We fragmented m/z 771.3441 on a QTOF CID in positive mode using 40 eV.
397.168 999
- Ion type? [2M+Na]+
- Monoisotopic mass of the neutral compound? 374.1776
- What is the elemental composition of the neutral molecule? C19H26N4O2S
